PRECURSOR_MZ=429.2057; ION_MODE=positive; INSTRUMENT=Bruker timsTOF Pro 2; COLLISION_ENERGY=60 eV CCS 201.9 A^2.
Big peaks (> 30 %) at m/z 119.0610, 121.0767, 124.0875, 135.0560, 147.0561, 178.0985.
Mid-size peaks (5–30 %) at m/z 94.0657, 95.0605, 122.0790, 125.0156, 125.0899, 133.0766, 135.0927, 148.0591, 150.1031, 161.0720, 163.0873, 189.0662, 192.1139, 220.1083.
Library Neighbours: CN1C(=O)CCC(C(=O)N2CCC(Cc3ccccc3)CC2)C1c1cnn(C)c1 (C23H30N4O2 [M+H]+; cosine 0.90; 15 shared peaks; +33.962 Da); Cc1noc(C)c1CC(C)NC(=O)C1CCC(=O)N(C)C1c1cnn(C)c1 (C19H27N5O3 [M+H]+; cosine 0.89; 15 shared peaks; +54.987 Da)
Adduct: [M+H]+
Candidate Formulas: C18H32ClF3N4S (-1.0 ppm), C23H29ClN4O2 (+1.2 ppm), C19H22F2N10 (-3.0 ppm), C29H24N4 (-3.9 ppm), C13H24F4N10O2 (-8.3 ppm); 125 CHNOPSFCl formulas within 10 ppm
Formula: C23H29ClN4O2
Smiles: CN1C(=O)CCC(C(=O)NCC2(c3cccc(Cl)c3)CCCC2)C1c1cnn(C)c1
